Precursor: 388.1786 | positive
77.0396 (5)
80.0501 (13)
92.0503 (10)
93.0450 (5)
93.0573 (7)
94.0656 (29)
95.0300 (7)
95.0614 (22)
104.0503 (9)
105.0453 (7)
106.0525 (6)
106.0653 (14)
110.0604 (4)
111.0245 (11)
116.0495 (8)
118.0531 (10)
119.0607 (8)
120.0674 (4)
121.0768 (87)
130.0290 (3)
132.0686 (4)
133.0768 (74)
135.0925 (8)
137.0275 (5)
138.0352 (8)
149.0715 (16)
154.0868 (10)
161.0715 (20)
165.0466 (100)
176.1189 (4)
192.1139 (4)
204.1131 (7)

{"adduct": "[M+H]+", "candidate_formulas": "C19H22FN5O3 (+1.7 ppm), C15H28ClF2N3O4 (-6.0 ppm), C12H27F2N7OS2 (+6.9 ppm), C12H27FN5O6P (+7.8 ppm); 79 CHNOPSFCl formulas within 10 ppm", "formula": "C19H22FN5O3", "fragments": "165.0466 C8H6FN2O+, 154.0868 C8H12NO2+, 149.0715 C8H9N2O+, 106.0653 C7H8N+, 94.0656 C6H8N+", "groups": "lactam; methoxy; benzene ring; pyrazole; aryl fluoride", "smiles": "COCCN1C(=O)CC(CNc2nc3cc(F)ccc3o2)C1c1cnn(C)c1", "instrument": "Bruker timsTOF Pro 2", "collision_energy": "60 eV", "ccs": "190.2"}
